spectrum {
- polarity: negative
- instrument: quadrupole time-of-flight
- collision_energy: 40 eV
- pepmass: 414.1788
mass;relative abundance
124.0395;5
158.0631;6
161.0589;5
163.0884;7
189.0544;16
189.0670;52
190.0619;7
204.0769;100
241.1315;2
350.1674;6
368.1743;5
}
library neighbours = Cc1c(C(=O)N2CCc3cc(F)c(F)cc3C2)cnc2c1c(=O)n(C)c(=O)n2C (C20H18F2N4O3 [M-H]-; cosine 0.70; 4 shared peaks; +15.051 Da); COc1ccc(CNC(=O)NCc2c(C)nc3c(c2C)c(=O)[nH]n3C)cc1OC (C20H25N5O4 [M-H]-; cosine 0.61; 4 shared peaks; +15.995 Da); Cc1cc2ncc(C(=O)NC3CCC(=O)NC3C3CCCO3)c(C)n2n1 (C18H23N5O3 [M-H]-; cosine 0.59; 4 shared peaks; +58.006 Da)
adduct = [M+HCOO]-
neutral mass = 369.1801
candidate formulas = C18H31Cl2F2N (+1.2 ppm), C19H23N5O3 (+1.4 ppm), C14H29FN3O5P (-6.2 ppm), C15H27N7S2 (+9.9 ppm); 52 CHNOPSFCl formulas within 10 ppm
formula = C19H23N5O3
fragments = 368.1743 C19H22N5O3-, 204.0769 C10H10N3O2-, 190.0619 C9H8N3O2-, 189.0670 C10H9N2O2-, 163.0884 C9H11N2O-, 161.0589 C10H9O2-, 158.0631 C10H8NO-, 124.0395 C6H6NO2-
groups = amide, lactam, benzene ring, imidazole
smiles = c1(CN(C)C(=O)C2CC(=O)N(C)C2c2nccn2C)cccc(C(N)=O)c1
